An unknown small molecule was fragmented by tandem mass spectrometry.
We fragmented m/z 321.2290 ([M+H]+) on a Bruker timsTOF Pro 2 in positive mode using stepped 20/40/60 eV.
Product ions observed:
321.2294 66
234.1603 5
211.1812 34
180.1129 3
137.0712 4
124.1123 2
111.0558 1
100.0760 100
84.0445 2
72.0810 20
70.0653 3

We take [M+H]+, so the intact neutral weighs 321.2290 - 1.0073 = 320.2217 Da.
Only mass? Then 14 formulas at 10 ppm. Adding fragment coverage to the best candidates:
C17H28N4O2 +1.6 ppm, 100%
C10H25FN10O +6.4 ppm, 98%
C13H24N10 +9.9 ppm, 100%
Both C17H28N4O2 and C13H24N10 account for the product ions equally. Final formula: C17H28N4O2 (+1.6 ppm, RDBE 6).
Explained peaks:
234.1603 C13H20N3O+, loss of morpholine (C4H9NO)
211.1812 C12H23N2O+, loss of C5H6N2O
180.1129 C9H14N3O+, loss of C8H15NO
137.0712 C7H9N2O+, loss of C10H20N2O
100.0760 C5H10NO+, loss of C12H19N3O; methylene-morpholinium
72.0810 C4H10N+, loss of C13H19N3O2
Annotation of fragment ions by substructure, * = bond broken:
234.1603 *CC1CCCN(C(C)c2nc(C)cc(O)n2)C1
211.1812 *C(C)N1CCCC(CN2CCOCC2)C1
137.0712 *C(C)c1nc(C)cc(O)n1
100.0760 *CN1CCOCC1
Candidate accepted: Cc1cc(O)nc(C(C)N2CCCC(CN3CCOCC3)C2)n1, C17H28N4O2.
